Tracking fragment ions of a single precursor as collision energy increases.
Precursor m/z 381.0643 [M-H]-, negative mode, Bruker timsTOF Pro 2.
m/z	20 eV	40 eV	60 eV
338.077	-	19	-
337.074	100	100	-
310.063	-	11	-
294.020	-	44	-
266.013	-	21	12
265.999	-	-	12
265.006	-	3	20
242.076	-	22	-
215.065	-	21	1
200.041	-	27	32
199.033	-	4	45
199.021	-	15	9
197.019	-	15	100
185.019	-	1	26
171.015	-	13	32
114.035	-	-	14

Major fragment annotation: 337.074 C15H12F3N4S-
MolecularFormula: C16H13F3N4O2S
Give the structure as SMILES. CC(C)n1ncc2c(C(=O)O)cc(C=Cc3cnc(C(F)(F)F)s3)nc21
